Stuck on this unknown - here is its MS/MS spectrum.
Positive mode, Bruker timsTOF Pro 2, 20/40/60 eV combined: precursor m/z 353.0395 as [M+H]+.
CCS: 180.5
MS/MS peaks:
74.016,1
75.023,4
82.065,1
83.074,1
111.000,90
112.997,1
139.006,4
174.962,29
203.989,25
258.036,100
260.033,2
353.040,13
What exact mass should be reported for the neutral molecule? 352.0318. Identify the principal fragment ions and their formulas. 258.036 C11H13ClNO2S+; 174.962 C6H4ClO2S+; 111.000 C6H4Cl+. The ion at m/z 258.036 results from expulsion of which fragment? CH5NO2S. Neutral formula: C12H17ClN2O4S2. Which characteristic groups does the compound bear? sulfonamide; benzene ring; piperidine; aryl chloride. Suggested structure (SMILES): CS(=O)(=O)NC1CCCN(S(=O)(=O)c2cccc(Cl)c2)C1. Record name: N-[1-(3-chlorobenzenesulfonyl)piperidin-3-yl]methanesulfonamide.
